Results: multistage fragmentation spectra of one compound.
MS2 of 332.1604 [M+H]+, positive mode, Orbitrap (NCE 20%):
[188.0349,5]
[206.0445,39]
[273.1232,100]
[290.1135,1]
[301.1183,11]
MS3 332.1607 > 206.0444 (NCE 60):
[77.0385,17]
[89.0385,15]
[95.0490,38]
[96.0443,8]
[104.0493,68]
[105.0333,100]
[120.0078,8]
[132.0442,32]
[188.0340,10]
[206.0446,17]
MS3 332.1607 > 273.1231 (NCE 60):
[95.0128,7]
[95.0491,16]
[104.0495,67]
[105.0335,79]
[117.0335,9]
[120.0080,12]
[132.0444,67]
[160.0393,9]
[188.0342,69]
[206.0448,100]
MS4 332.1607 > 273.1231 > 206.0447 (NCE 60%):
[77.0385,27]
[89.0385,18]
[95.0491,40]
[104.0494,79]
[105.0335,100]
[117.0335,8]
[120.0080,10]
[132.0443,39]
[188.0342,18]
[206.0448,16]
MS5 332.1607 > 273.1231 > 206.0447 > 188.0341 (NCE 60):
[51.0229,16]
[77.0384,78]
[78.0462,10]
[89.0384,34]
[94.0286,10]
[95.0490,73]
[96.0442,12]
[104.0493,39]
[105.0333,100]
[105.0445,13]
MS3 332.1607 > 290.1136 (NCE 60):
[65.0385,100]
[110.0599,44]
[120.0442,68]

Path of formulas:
C17H22N3O4+ -(C2H5NO)-> C15H17N2O3+
C17H22N3O4+ -(C3H6)-> C14H16N3O4+
FORMULA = C17H21N3O4
SMILES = CNC(=O)C(CC(C)C)NC(=O)c1ccc(-c2ccco2)[nH]c1=O
